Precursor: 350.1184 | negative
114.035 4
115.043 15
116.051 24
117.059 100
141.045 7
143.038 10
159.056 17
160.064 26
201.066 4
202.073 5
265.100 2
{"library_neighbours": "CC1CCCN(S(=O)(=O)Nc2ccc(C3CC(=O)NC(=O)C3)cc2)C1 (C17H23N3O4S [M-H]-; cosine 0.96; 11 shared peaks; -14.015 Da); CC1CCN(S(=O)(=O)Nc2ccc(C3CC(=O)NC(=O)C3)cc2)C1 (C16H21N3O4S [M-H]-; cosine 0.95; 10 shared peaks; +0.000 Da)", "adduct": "[M-H]-", "candidate_formulas": "C15H19FN5O2P (-1.0 ppm), C16H21N3O4S (+1.1 ppm), C21H18FNO3 (-4.0 ppm), C11H25ClF2N3O3P (-9.5 ppm); 75 CHNOPSFCl formulas within 10 ppm", "formula": "C16H21N3O4S", "fragments": "160.064 C9H8N2O-; 159.056 C9H7N2O-; 117.059 C8H7N-; 116.051 C8H6N-; 115.043 C8H5N-", "smiles": "O=C1CC(c2ccc(NS(=O)(=O)N3CCCCC3)cc2)CC(=O)N1", "instrument": "Bruker timsTOF Pro 2", "collision_energy": "60 eV", "ccs": "186.9"}
